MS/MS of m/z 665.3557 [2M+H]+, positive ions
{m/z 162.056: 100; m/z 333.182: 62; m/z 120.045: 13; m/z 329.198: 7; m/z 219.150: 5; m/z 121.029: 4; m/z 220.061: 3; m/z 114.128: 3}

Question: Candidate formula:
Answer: C18H24N2O4
Question: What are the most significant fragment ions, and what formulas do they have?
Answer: 333.182 C18H25N2O4+, 219.150 C13H19N2O+, 162.056 C9H8NO2+, 121.029 C7H5O2+, 120.045 C7H6NO+
Question: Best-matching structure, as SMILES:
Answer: CCC1CCCCN1C(=O)COC(=O)c1ccc(NC(C)=O)cc1
Question: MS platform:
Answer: Bruker timsTOF Pro 2
Question: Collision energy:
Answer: 20/40/60 eV combined
Question: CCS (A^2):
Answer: 255.2
